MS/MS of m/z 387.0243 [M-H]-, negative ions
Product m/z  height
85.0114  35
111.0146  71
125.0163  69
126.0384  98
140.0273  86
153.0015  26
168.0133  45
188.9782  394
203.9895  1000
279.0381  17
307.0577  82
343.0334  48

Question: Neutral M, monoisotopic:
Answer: 388.0318
Question: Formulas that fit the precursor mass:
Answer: C17H8N8S2 (+0.6 ppm), C15H17ClN2O4S2 (-0.6 ppm), C10H17N2O10PS (-6.6 ppm), C14H3F3N8O3 (+9.2 ppm); 234 CHNOPSFCl formulas within 10 ppm
Question: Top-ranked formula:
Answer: C15H17ClN2O4S2
Question: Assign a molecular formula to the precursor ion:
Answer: C15H16ClN2O4S2-
Question: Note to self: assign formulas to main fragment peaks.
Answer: 203.9895 C7H7ClNO2S-, 188.9782 C7H6ClO2S-, 126.0384 C6H8NS-
Question: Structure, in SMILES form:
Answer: Cc1nc(C)c(CCNS(=O)(=O)c2cc(C)c(Cl)c(C(=O)O)c2)s1
Question: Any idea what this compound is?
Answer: 2-chloro-5-{[2-(2,4-dimethyl-1,3-thiazol-5-yl)ethyl]sulfamoyl}-3-methylbenzoic acid
Question: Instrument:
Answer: Bruker timsTOF Pro 2
Question: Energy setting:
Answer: 40 eV
Question: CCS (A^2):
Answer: 183.7
